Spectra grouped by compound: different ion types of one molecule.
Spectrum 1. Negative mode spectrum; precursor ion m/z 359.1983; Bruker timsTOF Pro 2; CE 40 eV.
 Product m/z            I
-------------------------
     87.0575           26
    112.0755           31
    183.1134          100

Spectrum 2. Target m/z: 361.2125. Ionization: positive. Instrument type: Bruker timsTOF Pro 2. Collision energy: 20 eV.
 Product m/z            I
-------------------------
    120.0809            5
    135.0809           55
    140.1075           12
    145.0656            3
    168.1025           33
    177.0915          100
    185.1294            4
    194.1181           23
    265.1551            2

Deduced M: 360.2056 from 359.1983 as [M-H]-, 360.2052 from 361.2125 as [M+H]+.
MolecularFormula: C20H28N2O4. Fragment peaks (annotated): from the [M-H]- precursor, 183.1134 C9H15N2O2-; 112.0755 C6H10NO-; 87.0575 C3H7N2O-. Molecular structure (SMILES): COC(=O)CC(NC(=O)C(C)NC(=O)C1CCCC1)c1ccc(C)cc1.
